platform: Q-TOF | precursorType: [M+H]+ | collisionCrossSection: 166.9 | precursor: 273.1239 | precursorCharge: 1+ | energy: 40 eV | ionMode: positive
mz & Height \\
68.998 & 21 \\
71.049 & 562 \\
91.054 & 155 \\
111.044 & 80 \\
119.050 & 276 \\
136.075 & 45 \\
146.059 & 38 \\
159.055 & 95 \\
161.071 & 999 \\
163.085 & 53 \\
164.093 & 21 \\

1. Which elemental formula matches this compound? C15H16N2O3
2. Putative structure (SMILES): c1cc2c(cc1-c1noc(CC3CCCO3)n1)CCO2
